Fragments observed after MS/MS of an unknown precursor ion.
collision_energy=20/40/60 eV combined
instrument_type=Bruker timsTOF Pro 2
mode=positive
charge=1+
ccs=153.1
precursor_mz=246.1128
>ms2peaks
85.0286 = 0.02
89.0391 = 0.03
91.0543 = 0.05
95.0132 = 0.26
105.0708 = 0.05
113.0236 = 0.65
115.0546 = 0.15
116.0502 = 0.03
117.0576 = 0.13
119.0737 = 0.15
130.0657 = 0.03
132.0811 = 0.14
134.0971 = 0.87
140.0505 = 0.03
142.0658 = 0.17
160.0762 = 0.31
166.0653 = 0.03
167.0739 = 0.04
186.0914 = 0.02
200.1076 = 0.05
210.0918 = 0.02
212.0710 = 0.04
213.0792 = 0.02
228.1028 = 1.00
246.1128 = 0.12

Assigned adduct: [M+H]+. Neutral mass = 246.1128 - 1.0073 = 245.1055 Da.
Candidates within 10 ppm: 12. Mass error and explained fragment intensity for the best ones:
C14H15NO3 +1.3 ppm, 98%
C11H16FNO4 -3.3 ppm, 74%
C9H16ClN5O +4.8 ppm, 79%
C8H16N5O2P +5.6 ppm, 84%
C7H12FN7O2 +7.6 ppm, 83%
In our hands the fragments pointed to C14H15NO3: +1.3 ppm, RDBE 8.
Observed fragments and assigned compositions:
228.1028 C14H14NO2+, loss of water (H2O)
160.0762 C10H10NO+, loss of C4H6O2
142.0658 C10H8N+, loss of C4H8O3
134.0971 C9H12N+, loss of C5H4O3
132.0811 C9H10N+, loss of C5H6O3
119.0737 C8H9N+, loss of C6H7O3
115.0546 C9H7+, loss of C5H9NO3
113.0236 C5H5O3+, loss of C9H11N
95.0132 C5H3O2+, loss of C9H13NO
Give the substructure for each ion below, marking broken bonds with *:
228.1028 *C(=O)C1(C(=O)N2CCc3c(C)cccc32)CC1
160.0762 *C(=O)N1CCc2c(C)cccc21
134.0971 *N1CCc2c(C)cccc21
132.0811 *N1CCc2c(C)cccc21
Hit: 1-(4-methyl-2,3-dihydro-1H-indole-1-carbonyl)cyclopropane-1-carboxylic acid, C14H15NO3, Cc1cccc2c1CCN2C(=O)C1(C(=O)O)CC1
